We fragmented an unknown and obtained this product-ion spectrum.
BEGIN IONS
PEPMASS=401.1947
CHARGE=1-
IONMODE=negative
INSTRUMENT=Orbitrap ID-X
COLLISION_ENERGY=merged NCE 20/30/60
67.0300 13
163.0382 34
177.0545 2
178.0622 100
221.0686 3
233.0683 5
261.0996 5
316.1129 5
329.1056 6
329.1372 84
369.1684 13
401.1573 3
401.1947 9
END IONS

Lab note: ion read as [M-H]-, so M = 401.1947 + 1.0073 = 402.2020 Da.
Only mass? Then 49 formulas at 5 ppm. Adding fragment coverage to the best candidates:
C19H26N6O4 +1.1 ppm, 96%
C16H33ClF2N4OS -3.0 ppm, 80%
C17H31N4O5P -3.1 ppm, 92%
C14H27ClN10O2 +3.2 ppm, 96%
C13H27N10O3P +3.6 ppm, 96%
Equal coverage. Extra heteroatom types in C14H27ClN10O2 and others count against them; C19H26N6O4 stands (+1.1 ppm, RDBE 10).
Identify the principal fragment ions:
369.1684 C18H21N6O3-, loss of methanol (CH4O)
329.1372 C15H17N6O3-, loss of C4H8O
261.0996 C12H13N4O3-, loss of C7H12N2O
233.0683 C10H9N4O3-, loss of C9H16N2O
221.0686 C9H9N4O3-, loss of C10H16N2O
178.0622 C8H8N3O2-, loss of C11H17N3O2
67.0300 C3H3N2-, loss of C16H22N4O4
Interpreted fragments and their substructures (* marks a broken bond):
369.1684 *CCCn1c(C(=O)NCCCn2ccnc2)cc2c(=O)n(C)c(=O)n(C)c21
329.1372 *n1c(C(=O)NCCCn2ccnc2)cc2c(=O)n(C)c(=O)n(C)c21
221.0686 *NC(=O)c1cc2c(=O)n(C)c(=O)n(C)c2n1*
178.0622 *c1cc2c(=O)n(C)c(=O)n(C)c2n1*
Conclusion: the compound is COCCCn1c(C(=O)NCCCn2ccnc2)cc2c(=O)n(C)c(=O)n(C)c21, formula C19H26N6O4.
